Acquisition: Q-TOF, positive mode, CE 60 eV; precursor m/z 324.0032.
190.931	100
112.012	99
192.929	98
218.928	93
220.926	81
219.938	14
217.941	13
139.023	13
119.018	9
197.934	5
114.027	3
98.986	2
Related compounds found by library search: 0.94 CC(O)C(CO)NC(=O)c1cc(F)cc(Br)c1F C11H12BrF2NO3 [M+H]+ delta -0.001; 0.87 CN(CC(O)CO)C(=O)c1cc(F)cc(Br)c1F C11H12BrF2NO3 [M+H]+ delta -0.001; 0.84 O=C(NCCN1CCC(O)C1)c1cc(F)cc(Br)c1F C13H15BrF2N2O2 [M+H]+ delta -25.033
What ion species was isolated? [M+H]+
Give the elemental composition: C11H12BrF2NO3
Which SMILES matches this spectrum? CC(CO)(CO)NC(=O)c1cc(F)cc(Br)c1F
